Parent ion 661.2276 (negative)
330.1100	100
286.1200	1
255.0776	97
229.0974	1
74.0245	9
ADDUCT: [2M-H]-
FORMULA: C16H17N3O5
FRAGMENTS: 330.1100 C16H16N3O5-, 255.0776 C14H11N2O3-, 74.0245 C2H4NO2-
NAME: 2-{2-[4-(2,4-dimethyl-1,3-oxazole-5-amido)phenyl]acetamido}acetic acid
SMILES: Cc1nc(C)c(C(=O)Nc2ccc(CC(=O)NCC(=O)O)cc2)o1
INSTRUMENT: Bruker timsTOF Pro 2
COLLISION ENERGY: 40 eV
CCS: 241.3
